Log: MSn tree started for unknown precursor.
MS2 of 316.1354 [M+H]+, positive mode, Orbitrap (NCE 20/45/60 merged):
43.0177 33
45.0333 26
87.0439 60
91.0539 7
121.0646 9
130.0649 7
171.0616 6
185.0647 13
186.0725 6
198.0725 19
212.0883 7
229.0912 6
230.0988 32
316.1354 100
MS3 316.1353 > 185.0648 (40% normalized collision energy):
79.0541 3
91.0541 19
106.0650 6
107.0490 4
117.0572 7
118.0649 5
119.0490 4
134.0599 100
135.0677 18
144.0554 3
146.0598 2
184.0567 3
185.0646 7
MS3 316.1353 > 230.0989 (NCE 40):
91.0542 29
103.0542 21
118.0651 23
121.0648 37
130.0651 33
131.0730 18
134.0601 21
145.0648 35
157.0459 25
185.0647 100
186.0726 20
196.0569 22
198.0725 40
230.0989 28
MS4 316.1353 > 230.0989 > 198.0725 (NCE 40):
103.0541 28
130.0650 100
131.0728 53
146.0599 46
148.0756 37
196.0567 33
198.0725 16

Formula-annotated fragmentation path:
C15H20F2NO4+ -(C6H11O3)-> C9H9F2NO+
C15H20F2NO4+ -(C4H6O2)-> C11H14F2NO2+ -(CH4O)-> C10H10F2NO+
Top-ranked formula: C15H19F2NO4. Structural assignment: O=C(O)CCCN1CCOC(c2ccc(OC(F)F)cc2)C1.
